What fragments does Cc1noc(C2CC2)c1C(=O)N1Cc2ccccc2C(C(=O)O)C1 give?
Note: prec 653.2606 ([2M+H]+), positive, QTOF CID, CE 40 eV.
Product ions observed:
mz, I(rel), annotation
69.0335, 8, 
82.0296, 5, C4H4NO+
132.0803, 21, C9H10N+
150.0556, 100, C8H8NO2+
281.1289, 10, C17H17N2O2+
